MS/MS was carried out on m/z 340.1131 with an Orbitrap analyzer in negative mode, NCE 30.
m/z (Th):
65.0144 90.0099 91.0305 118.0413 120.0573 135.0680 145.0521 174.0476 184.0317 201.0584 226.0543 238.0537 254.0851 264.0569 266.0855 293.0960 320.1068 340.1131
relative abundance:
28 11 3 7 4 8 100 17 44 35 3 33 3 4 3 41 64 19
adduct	[M-H]-
fragments	320.1068 C16H11FN7-, 293.0960 C15H10FN6-, 184.0317 C10H3FN3-, 135.0680 C6H7N4-, 90.0099 C4N3-
neutral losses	FH (hydrogen fluoride) to 320.1068
formula	C16H13F2N7
rdbe	13
groups	aniline nitrogen; nitrile; benzene ring; pyrazole; pyrimidine; aryl fluoride
smiles	CCc1nn(-c2cc(Nc3c(F)cccc3F)ncn2)c(N)c1C#N
